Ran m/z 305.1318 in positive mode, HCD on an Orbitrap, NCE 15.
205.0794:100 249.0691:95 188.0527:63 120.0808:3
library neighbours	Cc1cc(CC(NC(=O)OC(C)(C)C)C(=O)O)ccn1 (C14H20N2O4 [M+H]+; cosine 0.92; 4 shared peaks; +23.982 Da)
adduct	[M+H]+
candidate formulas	C16H20N2O2S (-0.1 ppm), C14H14F2N6 (-0.9 ppm), C15H22ClFO3 (+1.2 ppm), C9H23ClFN4O2P (+4.6 ppm), C11H15F3N6O (-4.7 ppm); 23 CHNOPSFCl formulas within 5 ppm
formula	C16H20N2O2S
fragments	249.0691 C12H13N2O2S+, 205.0794 C11H13N2S+, 188.0527 C11H10NS+
groups	carbamate, benzene ring, thiazole
smiles	C(C)(C)(C)OC(=O)NC(Cc1ccccc1)c1nccs1
